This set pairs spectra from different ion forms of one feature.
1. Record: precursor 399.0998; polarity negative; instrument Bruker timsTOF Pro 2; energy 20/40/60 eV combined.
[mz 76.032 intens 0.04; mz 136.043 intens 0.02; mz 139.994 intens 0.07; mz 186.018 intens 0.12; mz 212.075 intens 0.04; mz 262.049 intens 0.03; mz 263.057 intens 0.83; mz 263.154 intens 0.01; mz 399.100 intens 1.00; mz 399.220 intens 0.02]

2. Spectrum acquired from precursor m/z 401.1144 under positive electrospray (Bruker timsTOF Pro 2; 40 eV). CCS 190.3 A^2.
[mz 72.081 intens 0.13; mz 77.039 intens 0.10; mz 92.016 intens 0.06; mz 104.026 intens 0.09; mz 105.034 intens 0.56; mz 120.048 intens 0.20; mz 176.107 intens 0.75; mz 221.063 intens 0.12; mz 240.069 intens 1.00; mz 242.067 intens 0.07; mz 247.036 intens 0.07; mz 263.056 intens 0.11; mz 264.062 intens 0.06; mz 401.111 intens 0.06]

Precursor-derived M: 400.1071 from 399.0998 as [M-H]-, 400.1071 from 401.1144 as [M+H]+.
1. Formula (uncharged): C18H19F3N2O3S
2. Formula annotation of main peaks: from the [M-H]- precursor, 212.075 C10H14NO2S-, 186.018 C8H3F3NO-, 76.032 C6H4-
3. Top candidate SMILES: CCN(CC)S(=O)(=O)c1ccc(C(=O)Nc2cccc(C(F)(F)F)c2)cc1
